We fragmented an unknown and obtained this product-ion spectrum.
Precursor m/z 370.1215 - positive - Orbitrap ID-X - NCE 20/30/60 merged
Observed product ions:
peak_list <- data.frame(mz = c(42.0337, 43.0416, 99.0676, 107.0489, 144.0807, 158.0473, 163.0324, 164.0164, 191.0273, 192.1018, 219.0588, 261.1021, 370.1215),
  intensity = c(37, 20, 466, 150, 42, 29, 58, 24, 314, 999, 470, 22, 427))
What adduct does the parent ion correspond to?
[M+H]+
Formula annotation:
C19H19N3O3S
Predicted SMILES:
O=C(COc1ccccc1)NCCCn1nc(-c2cccs2)ccc1=O
